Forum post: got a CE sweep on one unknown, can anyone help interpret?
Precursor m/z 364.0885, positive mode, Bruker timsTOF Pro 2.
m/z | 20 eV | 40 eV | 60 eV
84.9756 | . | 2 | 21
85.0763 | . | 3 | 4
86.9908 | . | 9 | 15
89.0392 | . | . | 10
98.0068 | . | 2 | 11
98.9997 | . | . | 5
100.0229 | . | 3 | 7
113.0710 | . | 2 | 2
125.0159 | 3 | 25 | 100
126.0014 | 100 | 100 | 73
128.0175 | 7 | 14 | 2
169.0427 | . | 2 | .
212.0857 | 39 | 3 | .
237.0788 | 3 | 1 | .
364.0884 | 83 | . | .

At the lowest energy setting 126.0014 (C5H4NOS+) is the base peak; at the highest, 125.0159 (C7H6Cl+) is.
- How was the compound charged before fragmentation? [M+H]+
- Based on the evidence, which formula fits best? C17H18ClN3O2S
- Deduced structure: Cc1nscc1C(=O)N1CCN(C(=O)Cc2cccc(Cl)c2)CC1
